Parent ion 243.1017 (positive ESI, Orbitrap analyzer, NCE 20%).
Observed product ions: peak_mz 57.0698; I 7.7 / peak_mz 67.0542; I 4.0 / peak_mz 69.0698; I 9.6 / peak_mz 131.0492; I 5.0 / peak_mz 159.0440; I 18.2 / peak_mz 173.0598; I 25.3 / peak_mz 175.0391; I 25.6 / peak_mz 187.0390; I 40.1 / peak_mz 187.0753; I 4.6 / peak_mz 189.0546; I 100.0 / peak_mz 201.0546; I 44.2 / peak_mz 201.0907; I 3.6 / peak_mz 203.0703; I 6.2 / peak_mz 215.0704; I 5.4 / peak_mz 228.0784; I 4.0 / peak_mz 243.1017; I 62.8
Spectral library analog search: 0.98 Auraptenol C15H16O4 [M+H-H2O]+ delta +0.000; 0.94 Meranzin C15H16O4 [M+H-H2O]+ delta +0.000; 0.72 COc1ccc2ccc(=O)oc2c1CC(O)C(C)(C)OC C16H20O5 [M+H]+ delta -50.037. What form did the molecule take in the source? [M+H-H2O]+. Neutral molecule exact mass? 260.1049. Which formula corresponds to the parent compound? C15H16O4. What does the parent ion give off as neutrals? C4H8 (butene) to 187.0390, C5H8 (isoprene (C5H8)) to 175.0391. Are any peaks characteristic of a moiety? 69.0698 = prenyl cation. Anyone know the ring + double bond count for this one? 8. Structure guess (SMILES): o1c(=O)ccc2ccc(OC)c(CC=C(C)CO)c12. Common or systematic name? Micromarin F. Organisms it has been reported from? Micromelum minutum.
